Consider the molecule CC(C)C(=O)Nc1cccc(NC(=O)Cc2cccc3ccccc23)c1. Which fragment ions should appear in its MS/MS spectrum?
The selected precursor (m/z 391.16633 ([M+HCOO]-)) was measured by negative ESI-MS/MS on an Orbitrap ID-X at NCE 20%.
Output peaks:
(44.99766, 11)
(141.07045, 5) (C11H9-)
(203.08165, 55) (C11H11N2O2-)
(345.15961, 100) (C22H21N2O2-)
